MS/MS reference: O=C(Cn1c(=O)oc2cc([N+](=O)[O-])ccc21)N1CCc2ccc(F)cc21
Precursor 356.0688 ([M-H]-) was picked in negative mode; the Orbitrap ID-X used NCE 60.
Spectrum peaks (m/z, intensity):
Major (above 30% of base peak)	191.0102 [C8H3N2O4-],105.0221 [C6H3NO-],134.0413 [C8H5FN-],136.0570 [C8H7FN-],133.0171 [C7H3NO2-]
Moderate (5-30%)	204.0468,163.0152 [C7H3N2O3-],162.0200 [C8H4NO3-]
